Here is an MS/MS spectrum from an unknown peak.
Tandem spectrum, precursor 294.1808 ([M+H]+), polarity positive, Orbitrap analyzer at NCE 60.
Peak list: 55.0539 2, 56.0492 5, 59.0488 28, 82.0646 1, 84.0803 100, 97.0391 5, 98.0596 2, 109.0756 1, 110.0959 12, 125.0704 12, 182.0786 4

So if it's [M+H]+, the molecule itself is 294.1808 - 1.0073 = 293.1735 Da.
How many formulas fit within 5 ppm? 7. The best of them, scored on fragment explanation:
C15H23N3O3 -1.4 ppm, 98%
C9H24N7O2P +2.1 ppm, 98%
C8H23N9OS -3.8 ppm, 98%
C8H20FN9O2 +3.8 ppm, 98%
Tie-break: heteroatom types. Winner C15H23N3O3 (-1.4 ppm, RDBE 6); runner-up C9H24N7O2P needs more element kinds.
Product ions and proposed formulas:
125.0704 C6H9N2O+, loss of C9H15NO2
110.0959 C7H12N+, loss of C8H12N2O3
97.0391 C4H5N2O+, loss of C11H19NO2
84.0803 C5H10N+, loss of C10H14N2O3; tetrahydropyridinium (piperidine type)
59.0488 C3H7O+, loss of C12H17N3O2
56.0492 C3H6N+, loss of C12H18N2O3
The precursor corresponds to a C15H23N3O3 species with structure COC(C)C(=O)N1CCCCC1c1nnc(C2CCC2)o1.
